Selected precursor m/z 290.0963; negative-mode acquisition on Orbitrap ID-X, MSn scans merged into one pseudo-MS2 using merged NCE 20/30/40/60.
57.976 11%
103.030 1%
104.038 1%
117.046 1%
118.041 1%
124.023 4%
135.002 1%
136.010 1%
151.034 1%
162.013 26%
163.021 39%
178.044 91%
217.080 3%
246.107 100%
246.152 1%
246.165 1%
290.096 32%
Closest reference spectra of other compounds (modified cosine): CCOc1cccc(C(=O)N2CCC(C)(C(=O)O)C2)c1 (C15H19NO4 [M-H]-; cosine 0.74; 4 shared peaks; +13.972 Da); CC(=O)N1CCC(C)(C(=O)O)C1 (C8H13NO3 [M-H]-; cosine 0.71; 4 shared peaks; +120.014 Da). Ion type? [M-H]-. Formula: C14H17N3O2S. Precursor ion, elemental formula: C14H16N3O2S-. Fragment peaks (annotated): 246.107 C13H16N3S-, 178.044 C8H8N3S-, 163.021 C7H5N3S-, 162.013 C7H4N3S-. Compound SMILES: CCc1cc2c(N3CC(C)C(C(=O)O)C3)ncnc2s1.
